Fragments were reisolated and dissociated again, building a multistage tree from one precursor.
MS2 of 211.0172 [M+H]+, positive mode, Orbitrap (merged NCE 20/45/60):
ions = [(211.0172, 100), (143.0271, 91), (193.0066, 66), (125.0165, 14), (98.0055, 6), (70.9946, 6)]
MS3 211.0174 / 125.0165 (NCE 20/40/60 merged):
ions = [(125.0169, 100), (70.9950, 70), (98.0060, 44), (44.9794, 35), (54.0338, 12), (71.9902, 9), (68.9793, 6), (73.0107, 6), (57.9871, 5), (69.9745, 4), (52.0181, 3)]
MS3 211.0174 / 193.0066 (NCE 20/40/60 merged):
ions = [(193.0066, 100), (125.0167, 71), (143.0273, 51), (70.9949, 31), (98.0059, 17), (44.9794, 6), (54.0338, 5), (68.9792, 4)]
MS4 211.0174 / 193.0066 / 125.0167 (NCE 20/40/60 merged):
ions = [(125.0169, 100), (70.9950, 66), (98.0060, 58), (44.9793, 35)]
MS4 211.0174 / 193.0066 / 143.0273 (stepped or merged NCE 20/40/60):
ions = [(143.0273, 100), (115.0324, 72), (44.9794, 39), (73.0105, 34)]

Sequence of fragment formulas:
C8H7N2O3S+, minus C3H2O3 gives C5H5N2S+
C8H7N2O3S+, minus H2O gives C8H5N2O2S+, minus C3O2 gives C5H5N2S+
1. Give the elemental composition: C8H6N2O3S
2. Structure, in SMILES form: O=c1c(C(=O)O)cnc2scc(C)n12
